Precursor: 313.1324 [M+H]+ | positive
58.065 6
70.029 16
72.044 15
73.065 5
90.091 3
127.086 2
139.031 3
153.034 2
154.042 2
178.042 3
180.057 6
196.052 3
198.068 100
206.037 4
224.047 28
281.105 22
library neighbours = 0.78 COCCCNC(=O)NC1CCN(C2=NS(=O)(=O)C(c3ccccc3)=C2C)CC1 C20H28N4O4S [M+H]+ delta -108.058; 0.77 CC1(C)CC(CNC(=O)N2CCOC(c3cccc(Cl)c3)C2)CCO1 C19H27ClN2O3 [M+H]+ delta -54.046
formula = C15H21ClN2O3
precursor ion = C15H22ClN2O3+
smiles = COCC(C)NC(=O)N1CCOC(c2ccc(Cl)cc2)C1
instrument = Orbitrap ID-X
collision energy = NCE 30
